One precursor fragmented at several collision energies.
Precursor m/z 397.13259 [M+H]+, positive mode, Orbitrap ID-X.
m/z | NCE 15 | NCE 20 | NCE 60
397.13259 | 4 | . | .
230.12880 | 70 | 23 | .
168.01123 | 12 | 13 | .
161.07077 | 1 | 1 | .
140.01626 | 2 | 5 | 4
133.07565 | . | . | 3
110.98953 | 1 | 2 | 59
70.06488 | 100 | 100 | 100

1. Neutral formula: C20H20N4O3S
2. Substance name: N-(2-{2-[3-(3-METHYLPHENYL)-1,2,4-OXADIAZOL-5-YL]PYRROLIDIN-1-YL}-2-OXOETHYL)THIOPHENE-2-CARBOXAMIDE
3. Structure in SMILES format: Cc1cccc(-c2noc(C3CCCN3C(=O)CNC(=O)c3cccs3)n2)c1
